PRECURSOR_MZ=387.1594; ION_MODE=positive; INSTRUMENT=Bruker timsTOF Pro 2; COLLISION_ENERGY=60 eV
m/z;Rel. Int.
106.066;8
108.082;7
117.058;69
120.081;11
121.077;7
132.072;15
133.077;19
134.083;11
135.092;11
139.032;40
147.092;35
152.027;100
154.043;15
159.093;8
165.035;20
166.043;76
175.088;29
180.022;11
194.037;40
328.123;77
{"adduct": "[M+H]+", "neutral_mass": "386.1510", "precursor_ion": "C20H24ClN4O2+", "fragments": "328.123 C18H19ClN3O+; 166.043 C9H9ClN+; 152.027 C8H7ClN+", "formula": "C20H23ClN4O2", "rdbe": "11", "groups": "amide, secondary amine, benzene ring, imidazole, aryl chloride", "smiles": "O=C(Cn1cnc2c1CCNC21CCOCC1)N1Cc2cccc(Cl)c2C1"}
